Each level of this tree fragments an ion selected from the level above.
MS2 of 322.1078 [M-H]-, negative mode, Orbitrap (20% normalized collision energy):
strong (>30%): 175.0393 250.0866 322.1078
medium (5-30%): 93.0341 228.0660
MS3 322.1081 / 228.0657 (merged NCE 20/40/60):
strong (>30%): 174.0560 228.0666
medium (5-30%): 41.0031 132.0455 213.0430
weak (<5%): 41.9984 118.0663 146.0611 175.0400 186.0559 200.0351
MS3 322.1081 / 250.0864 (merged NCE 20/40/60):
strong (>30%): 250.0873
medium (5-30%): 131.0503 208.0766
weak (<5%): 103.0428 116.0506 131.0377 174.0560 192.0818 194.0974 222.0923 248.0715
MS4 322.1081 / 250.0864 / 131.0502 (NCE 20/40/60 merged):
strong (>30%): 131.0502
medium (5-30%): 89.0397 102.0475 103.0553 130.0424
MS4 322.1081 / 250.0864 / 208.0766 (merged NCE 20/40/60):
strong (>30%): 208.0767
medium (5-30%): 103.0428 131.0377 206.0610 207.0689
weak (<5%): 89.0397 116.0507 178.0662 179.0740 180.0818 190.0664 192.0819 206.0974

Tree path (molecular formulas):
C19H16NO4-, minus C6H6O gives C13H10NO3-
C19H16NO4-, minus C3H4O2 gives C16H12NO2-, minus C7H5NO gives C9H7O-
C19H16NO4-, minus C3H4O2 gives C16H12NO2-, minus C2H2O gives C14H10NO-
FORMULA: C19H17NO4
SMILES: Cc1cc(=O)oc2cc(NC(=O)C(C)Oc3ccccc3)ccc12
